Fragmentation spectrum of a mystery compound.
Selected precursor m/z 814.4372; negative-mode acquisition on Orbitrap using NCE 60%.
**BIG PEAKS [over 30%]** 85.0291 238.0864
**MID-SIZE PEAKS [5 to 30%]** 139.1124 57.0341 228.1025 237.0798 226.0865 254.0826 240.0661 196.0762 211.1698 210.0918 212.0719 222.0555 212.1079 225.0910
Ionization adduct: [M+HCOO]-. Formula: C43H63NO11. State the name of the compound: selamectin. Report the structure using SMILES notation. COC1CC(OC2C(C)=CCC3CC(CC4(CCC(C)C(C5CCCCC5)O4)O3)OC(=O)C3C=C(C)C(=NO)C4OCC(=CC=CC2C)C34O)OC(C)C1O.
